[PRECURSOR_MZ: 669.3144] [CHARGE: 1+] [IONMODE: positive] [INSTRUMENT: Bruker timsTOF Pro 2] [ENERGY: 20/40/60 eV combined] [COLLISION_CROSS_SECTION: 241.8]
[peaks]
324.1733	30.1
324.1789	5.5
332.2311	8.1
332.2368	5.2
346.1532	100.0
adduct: [2M+Na]+
formula: C19H21N3O2
fragments: 346.1532 C19H21N3NaO2+
